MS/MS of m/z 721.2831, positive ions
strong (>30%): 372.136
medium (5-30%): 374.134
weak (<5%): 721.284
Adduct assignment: [2M+Na]+. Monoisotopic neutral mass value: 349.1460. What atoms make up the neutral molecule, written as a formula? C17H23N3O3S. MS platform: Bruker timsTOF Pro 2. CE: 20 eV. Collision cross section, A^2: 262.2.
